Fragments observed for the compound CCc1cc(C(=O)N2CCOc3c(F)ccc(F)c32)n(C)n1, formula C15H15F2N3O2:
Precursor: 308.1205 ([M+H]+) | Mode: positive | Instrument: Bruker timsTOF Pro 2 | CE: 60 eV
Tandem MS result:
- large (> 30 %): 81.045 101.020 109.009 109.077 137.072 156.026 170.042
- medium (5–30 %): 95.030 95.061 122.041 123.056 129.015 136.020 142.047 143.031 164.026
